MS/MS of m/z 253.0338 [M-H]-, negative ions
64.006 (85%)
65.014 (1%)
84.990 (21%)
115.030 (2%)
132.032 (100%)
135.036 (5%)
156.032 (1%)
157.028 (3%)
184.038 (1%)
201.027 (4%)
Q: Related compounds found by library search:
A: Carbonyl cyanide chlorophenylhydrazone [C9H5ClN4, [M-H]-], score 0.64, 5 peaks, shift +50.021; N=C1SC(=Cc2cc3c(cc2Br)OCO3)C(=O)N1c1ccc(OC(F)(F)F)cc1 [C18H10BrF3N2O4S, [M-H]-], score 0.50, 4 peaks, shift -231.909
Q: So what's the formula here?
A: C10H5F3N4O
Q: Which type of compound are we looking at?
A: Phenylhydrazines
Q: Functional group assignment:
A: aniline nitrogen; nitrile; benzene ring; trifluoromethyl
Q: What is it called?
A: FCCP
Q: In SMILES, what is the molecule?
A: N#CC(C#N)=NNc1ccc(OC(F)(F)F)cc1
Q: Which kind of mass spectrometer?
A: Orbitrap ID-X
Q: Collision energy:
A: NCE 60
